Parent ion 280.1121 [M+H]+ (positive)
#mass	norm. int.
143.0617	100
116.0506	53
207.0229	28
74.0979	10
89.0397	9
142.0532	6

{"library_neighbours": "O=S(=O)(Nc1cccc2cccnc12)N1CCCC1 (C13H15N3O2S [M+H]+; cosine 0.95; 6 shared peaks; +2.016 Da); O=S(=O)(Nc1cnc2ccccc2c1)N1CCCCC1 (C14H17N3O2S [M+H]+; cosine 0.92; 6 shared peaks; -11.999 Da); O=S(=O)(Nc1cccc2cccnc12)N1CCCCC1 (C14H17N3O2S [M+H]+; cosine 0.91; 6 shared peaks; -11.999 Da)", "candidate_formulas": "C13H17N3O2S (+2.4 ppm), C8H12F3N7O (-2.6 ppm), C10H16ClF2N5 (-5.0 ppm), C10H15F2N3O4 (+6.3 ppm), C7H17ClF3N5O (-9.1 ppm); 24 CHNOPSFCl formulas within 10 ppm", "formula": "C13H17N3O2S", "groups": "aniline nitrogen; sulfonamide; benzene ring; pyridine", "smiles": "n1cccc2cccc(NS(=O)(=O)N(CC)CC)c12", "instrument": "Bruker timsTOF Pro 2", "collision_energy": "stepped 20/40/60 eV", "ccs": "158.6"}
